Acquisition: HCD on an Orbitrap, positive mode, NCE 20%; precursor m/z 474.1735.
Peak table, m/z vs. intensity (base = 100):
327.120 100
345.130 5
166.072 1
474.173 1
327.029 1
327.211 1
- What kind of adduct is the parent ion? [M+H]+
- Identify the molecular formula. C20H23N7O7
- What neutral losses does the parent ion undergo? C5H7NO3 (pyroglutamic acid) to 345.130
- SMILES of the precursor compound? Nc1nc(=O)c2c([nH]1)NCC(CNc1ccc(C(=O)NC(CCC(=O)O)C(=O)O)cc1)N2C=O
- Give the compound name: Calcium levofolinate
